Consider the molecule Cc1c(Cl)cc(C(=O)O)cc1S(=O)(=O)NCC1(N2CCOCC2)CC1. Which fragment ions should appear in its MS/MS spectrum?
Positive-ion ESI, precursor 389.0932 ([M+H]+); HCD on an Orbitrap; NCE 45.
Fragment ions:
INTENSE, over 30%: 112.0760 [C6H10NO+] 140.1075 [C8H14NO+] | MODERATE, 5 to 30%: 100.0760 [C5H10NO+] | FAINT, up to 5%: 84.0810 [C5H10N+]
